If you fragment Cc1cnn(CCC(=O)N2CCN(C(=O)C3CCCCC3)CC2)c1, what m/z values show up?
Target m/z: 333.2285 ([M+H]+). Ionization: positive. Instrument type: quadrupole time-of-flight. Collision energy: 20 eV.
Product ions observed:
LARGE [over 30%]: [333.229 [C18H29N4O2+] 137.072 [C7H9N2O+]]
MEDIUM [5 to 30%]: [251.176 [C14H23N2O2+] 223.156 [C11H19N4O+] 141.103 [C7H13N2O+]]
SMALL [up to 5%]: [83.061 [C4H7N2+]]
CCS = 184.4
